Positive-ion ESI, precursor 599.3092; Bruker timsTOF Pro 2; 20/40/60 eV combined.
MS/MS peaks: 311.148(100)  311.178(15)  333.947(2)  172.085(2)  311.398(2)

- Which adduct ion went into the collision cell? [2M+Na]+
- Give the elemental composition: C15H20N4O2
- Formula, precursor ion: C30H40N8NaO4+
- Identify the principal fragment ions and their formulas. 311.148 C15H20N4NaO2+
- Assigned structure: CCOCC(=O)N1CCC(c2nnc3ccccn23)CC1
